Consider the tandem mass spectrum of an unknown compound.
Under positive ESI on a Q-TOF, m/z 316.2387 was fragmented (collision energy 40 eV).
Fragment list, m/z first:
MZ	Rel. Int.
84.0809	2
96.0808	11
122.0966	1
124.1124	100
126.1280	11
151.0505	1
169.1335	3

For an [M+H]+ ion, the uncharged species has mass 316.2387 - 1.0073 = 315.2314 Da.
Mass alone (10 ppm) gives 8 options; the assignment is C19H29N3O, error +1.1 ppm, RDBE 7.
Subformula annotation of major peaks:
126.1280 C8H16N+, loss of C11H14N2O
124.1124 C8H14N+, loss of C11H16N2O
96.0808 C6H10N+, loss of C13H20N2O
Formula C19H29N3O - structure CN(C)CCc1ccc(NC(=O)C2CCCC3CCCN32)cc1.
